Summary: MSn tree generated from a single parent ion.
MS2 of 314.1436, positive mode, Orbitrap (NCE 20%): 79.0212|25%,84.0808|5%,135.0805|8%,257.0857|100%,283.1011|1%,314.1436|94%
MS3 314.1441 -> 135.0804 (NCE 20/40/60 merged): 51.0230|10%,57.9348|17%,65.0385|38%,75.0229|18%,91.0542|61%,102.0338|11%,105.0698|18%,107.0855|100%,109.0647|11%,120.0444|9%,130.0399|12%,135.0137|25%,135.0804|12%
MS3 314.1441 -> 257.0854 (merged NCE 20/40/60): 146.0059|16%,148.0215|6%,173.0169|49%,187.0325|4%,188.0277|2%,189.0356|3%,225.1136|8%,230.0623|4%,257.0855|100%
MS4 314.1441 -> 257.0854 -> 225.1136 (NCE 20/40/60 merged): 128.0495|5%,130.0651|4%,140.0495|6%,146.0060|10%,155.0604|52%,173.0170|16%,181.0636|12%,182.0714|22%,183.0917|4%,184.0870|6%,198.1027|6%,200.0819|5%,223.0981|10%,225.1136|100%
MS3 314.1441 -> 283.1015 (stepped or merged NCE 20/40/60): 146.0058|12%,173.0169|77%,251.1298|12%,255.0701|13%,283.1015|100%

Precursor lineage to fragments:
C16H20N5S+ -(C3H7N)-> C13H13N4S+ -(S)-> C13H13N4+
C16H20N5S+ -(CH5N)-> C15H15N4S+
1. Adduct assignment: [M+H]+
2. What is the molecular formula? C16H19N5S
3. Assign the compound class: Piperazines
4. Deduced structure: Cc1nc(N2CCN(C)CC2)nc2c1Nc1ccccc1S2
